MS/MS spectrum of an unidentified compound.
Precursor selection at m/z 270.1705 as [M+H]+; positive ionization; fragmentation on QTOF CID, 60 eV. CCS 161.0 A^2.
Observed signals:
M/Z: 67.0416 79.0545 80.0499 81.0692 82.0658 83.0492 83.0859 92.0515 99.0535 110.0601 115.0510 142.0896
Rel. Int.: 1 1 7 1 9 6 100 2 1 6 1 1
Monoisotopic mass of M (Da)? 269.1627
Elemental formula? C14H23NO4
What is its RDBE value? 4
Best-matching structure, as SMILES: COCC1(C(=O)O)CCN(C(=O)C2(C)CCCC2)C1
